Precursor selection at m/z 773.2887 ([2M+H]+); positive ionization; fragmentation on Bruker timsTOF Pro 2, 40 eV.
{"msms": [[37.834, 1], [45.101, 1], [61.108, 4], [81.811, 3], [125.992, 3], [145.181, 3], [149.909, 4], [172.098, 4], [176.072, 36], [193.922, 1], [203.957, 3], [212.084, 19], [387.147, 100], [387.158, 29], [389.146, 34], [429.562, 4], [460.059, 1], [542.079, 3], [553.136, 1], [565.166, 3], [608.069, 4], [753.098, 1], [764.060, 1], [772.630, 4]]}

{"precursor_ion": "C42H47Cl2N4O6+", "formula": "C21H23ClN2O3", "rdbe": "11", "smiles": "c1cccc(Cl)c1OC1CCCN(C(=O)c2cc3c([nH]c2=O)CCCC3)C1"}
